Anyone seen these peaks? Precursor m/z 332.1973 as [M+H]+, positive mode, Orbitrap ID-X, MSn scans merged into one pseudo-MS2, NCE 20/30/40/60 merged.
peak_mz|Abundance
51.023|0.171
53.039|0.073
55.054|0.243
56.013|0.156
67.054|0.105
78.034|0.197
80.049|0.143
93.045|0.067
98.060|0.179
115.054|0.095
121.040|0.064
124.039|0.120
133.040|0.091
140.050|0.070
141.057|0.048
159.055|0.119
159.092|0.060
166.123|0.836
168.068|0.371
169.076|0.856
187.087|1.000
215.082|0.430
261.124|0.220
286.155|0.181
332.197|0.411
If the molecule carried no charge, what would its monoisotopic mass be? 331.1896. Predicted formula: C18H25N3O3. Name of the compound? ethyl 2-[4-(pyrrolidine-1-carbonyl)piperidin-1-yl]pyridine-3-carboxylate. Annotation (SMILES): CCOC(=O)c1cccnc1N1CCC(C(=O)N2CCCC2)CC1.
